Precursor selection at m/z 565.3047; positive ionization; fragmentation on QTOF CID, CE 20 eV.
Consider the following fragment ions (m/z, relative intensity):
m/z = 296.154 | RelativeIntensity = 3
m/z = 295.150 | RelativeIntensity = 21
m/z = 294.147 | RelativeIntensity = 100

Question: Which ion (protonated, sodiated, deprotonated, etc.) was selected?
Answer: [2M+Na]+
Question: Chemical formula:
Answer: C17H21NO2
Question: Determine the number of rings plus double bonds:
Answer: 8
